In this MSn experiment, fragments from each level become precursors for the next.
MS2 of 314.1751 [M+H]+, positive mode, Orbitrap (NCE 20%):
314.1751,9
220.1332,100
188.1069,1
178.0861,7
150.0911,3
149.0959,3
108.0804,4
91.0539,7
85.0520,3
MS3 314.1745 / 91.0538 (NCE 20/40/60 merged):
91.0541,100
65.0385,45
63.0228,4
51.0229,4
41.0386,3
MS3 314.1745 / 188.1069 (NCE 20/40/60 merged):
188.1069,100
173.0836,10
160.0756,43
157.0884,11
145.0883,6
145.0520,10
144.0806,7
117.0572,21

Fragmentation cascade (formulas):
C19H24NO3+, minus C12H17NO3 gives C7H7+
C19H24NO3+, minus C7H10O2 gives C12H14NO+
Q: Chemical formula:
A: C19H23NO3
Q: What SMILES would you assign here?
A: CC(C)c1ccc(OCC(=O)NCCOc2ccccc2)cc1
